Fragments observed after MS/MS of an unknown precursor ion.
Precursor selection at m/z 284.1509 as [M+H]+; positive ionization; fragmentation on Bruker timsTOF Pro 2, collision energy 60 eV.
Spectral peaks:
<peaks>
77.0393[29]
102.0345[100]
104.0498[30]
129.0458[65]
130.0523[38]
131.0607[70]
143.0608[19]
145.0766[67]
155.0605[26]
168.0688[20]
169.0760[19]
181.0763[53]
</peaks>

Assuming [M+H]+, what neutral mass results? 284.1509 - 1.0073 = 283.1436 Da.
Got 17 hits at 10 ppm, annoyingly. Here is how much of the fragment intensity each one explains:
C7H19ClFN9 +0.1 ppm, 38%
C15H17N5O +1.1 ppm, 100%
C12H18FN5O2 -2.9 ppm, 78%
C13H22N3O2P -4.7 ppm, 66%
Of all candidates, C15H17N5O explains the product ions best (+1.1 ppm, RDBE 10).
How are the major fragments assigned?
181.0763 C12H9N2+, loss of C3H9N3O
155.0605 C10H7N2+, loss of C5H11N3O
145.0766 C9H9N2+, loss of C6H9N3O
131.0607 C8H7N2+, loss of C7H11N3O
130.0523 C8H6N2+, loss of C7H12N3O
129.0458 C8H5N2+, loss of C7H13N3O
104.0498 C7H6N+, loss of C8H12N4O
102.0345 C7H4N+, loss of C8H14N4O
77.0393 C6H5+, loss of C9H13N5O; phenyl
Which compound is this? 4-{3-hydroxy-3-[(1H-1,2,3-triazol-1-yl)methyl]piperidin-1-yl}benzonitrile, C15H17N5O, SMILES N#Cc1ccc(N2CCCC(O)(Cn3ccnn3)C2)cc1.
